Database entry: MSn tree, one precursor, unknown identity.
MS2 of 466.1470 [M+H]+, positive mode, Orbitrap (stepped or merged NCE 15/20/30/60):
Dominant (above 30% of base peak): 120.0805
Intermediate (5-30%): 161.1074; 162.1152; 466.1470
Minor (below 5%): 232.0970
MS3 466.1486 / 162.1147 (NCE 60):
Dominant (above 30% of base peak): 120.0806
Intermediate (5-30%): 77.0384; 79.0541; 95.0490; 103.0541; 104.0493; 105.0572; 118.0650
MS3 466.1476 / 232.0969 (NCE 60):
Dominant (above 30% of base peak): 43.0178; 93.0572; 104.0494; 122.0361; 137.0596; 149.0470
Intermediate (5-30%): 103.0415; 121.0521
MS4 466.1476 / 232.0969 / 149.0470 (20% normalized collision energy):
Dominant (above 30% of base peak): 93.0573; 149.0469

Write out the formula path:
C21H28N3O5S2+, minus C11H14NO5S2 gives C10H14N2+
1. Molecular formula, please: C21H27N3O5S2
2. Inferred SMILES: COc1ccc(N2CCCCS2(=O)=O)cc1S(=O)(=O)N1CCN(c2ccccc2)CC1
